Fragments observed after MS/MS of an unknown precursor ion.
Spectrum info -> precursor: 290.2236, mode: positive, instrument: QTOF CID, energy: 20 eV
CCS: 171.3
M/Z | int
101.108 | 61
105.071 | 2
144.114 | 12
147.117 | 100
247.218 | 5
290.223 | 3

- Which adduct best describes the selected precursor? [M+H]+
- Neutral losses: CHNO (isocyanic acid) to 247.218
- Formula: C17H27N3O
- Translate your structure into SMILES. CC(C)c1ccc(C(C)N2CCCN(C(N)=O)CC2)cc1
